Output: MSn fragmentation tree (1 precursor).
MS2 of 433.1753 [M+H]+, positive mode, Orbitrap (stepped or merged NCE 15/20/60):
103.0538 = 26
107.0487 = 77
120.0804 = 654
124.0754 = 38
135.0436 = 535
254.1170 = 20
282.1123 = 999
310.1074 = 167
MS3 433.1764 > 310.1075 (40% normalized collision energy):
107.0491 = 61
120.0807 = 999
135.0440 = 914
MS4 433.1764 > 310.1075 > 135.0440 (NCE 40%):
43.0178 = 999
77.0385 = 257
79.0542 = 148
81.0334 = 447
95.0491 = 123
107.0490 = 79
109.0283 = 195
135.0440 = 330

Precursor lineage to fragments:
C25H25N2O5+ -(C7H9NO)-> C18H16NO4+ -(C10H9NO2)-> C8H7O2+
Candidate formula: C25H24N2O5. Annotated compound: EiM08-08788. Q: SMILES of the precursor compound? COc1cccc(NC(=O)C(Cc2ccccc2)NC(=O)C2COc3ccccc3O2)c1.
